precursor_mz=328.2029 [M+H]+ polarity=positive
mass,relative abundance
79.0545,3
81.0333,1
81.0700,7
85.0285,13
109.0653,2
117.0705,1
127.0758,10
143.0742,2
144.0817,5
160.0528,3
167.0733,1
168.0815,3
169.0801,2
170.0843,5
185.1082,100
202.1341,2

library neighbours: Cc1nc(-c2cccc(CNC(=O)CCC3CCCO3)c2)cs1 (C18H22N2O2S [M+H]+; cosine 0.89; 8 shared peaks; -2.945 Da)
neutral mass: 327.1947
candidate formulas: C19H25N3O2 (+2.9 ppm), C9H23F2N9O2 (+4.1 ppm), C14H23F2N7 (-8.2 ppm), C16H26F5N (-8.9 ppm); 27 CHNOPSFCl formulas within 10 ppm
formula: C19H25N3O2
fragments: 185.1082 C12H13N2+; 170.0843 C11H10N2+; 127.0758 C7H11O2+; 85.0285 C4H5O2+; 81.0700 C6H9+
rdbe: 9
smiles: Cc1cc(C)n(-c2ccccc2CNC(=O)CCC2CCCO2)n1
instrument: Bruker timsTOF Pro 2
collision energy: 40 eV
ccs: 178.5
